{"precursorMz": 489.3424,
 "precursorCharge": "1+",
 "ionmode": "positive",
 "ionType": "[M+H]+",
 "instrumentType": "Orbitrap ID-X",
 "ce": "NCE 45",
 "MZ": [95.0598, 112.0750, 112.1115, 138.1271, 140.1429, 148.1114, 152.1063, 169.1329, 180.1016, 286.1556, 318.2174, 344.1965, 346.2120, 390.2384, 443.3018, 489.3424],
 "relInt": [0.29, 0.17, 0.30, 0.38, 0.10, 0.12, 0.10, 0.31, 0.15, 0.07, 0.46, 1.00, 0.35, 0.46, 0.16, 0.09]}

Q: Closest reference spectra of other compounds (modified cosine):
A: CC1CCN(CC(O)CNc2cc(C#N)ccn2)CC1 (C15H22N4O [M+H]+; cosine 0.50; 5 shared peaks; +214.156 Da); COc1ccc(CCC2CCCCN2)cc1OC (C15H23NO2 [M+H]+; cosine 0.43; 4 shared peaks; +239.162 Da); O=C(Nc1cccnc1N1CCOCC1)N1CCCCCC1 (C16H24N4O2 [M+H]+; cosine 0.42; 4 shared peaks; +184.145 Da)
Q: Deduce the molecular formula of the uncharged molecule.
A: C27H44N4O4
Q: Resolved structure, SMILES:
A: CCOC(=O)c1[nH]c(C)c(CCC(=O)N2CCCC(C(=O)NCCCN3CCCCCC3)C2)c1C
